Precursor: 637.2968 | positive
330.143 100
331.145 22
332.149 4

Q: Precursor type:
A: [2M+Na]+
Q: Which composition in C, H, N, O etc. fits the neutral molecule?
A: C15H21N3O4
Q: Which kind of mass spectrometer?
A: Bruker timsTOF Pro 2
Q: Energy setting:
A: stepped 20/40/60 eV
Q: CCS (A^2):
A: 249.2
